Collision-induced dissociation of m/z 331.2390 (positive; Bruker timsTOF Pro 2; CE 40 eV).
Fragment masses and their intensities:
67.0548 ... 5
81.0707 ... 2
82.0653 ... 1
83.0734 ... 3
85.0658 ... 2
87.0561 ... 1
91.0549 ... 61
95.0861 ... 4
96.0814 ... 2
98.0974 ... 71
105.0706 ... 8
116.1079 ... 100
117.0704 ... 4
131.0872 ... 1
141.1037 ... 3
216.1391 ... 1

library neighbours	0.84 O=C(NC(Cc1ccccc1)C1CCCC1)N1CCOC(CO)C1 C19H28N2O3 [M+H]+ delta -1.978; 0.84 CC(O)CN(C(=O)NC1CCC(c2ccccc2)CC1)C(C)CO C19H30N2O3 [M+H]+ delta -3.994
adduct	[M+H]+
formula	C20H30N2O2
fragments	116.1079 C6H14NO+, 98.0974 C6H12N+, 91.0549 C7H7+
smiles	C(c1ccccc1)C1(CNC(=O)N(C)CC2CC(O)C2)CCCC1
